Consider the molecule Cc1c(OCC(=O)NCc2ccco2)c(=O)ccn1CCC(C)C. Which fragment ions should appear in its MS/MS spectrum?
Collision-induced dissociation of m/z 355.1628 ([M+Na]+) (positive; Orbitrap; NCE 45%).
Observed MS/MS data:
217.1074/1.00 C11H16NNaO2+; 161.0444/0.33 C7H8NNaO2+; 202.0837/0.08 C10H13NNaO2+; 174.0527/0.05 C8H9NNaO2+; 147.0281/0.04
